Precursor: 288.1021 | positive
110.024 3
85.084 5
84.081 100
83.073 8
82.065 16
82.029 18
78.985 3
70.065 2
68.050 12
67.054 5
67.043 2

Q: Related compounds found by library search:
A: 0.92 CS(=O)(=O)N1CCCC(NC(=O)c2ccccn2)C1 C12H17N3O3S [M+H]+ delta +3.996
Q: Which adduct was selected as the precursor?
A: [M+H]+
Q: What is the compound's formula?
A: C11H17N3O4S
Q: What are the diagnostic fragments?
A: 84.081 = tetrahydropyridinium (piperidine type)
Q: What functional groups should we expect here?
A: amide, sulfonamide, piperidine
Q: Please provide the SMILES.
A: Cc1cc(C(=O)NC2CCCN(S(C)(=O)=O)C2)on1
Q: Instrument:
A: Bruker timsTOF Pro 2
Q: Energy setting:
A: 60 eV
Q: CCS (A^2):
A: 161.8
